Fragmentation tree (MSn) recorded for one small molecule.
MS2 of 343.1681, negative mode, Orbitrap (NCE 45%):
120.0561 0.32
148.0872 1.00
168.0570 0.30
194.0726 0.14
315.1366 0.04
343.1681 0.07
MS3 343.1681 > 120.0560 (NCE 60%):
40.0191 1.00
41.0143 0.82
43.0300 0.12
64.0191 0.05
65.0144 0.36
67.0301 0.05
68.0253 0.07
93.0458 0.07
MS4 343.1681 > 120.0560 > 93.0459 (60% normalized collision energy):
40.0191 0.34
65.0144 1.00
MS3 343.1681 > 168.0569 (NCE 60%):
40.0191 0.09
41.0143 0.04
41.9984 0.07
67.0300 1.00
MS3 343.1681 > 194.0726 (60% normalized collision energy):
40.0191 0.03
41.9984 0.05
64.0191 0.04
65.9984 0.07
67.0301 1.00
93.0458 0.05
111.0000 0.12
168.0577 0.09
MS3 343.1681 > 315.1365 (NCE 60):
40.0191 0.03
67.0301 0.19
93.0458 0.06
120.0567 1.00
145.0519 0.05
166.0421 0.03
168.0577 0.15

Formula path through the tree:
C17H20FN6O- -(C11H14FN3O)-> C6H6N3- -(CHN)-> C5H5N2-
C17H20FN6O- -(C2H4)-> C15H16FN6O-
adduct: [M-H]-
formula: C17H21FN6O
smiles: Cc1nc(N2CCN(c3cc(C4CCC4)ncn3)CC2)[nH]c(=O)c1F
